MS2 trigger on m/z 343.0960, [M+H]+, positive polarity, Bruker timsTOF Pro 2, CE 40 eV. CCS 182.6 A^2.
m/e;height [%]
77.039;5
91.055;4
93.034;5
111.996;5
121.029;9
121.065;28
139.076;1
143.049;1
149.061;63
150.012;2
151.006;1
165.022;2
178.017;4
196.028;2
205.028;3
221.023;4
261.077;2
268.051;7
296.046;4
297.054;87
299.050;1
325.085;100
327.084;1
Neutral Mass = 342.0884
Precursor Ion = C17H16ClN4O2+
Formula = C17H15ClN4O2
Rdbe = 12
Smiles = CCOc1cccc(C(=O)Nc2ccn(-c3ncccc3Cl)n2)c1
